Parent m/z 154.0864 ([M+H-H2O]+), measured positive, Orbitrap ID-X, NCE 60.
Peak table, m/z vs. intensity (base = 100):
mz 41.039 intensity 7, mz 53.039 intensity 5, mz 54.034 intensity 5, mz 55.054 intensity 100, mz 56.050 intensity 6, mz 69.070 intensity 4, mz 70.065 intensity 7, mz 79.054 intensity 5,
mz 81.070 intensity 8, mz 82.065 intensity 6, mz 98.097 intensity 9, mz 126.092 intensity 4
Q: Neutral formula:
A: C8H13NO3
Q: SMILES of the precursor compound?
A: C1CCCNC(=O)C1CC(=O)O
Q: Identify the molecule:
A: 2-(2-oxoazepan-3-yl)acetic acid
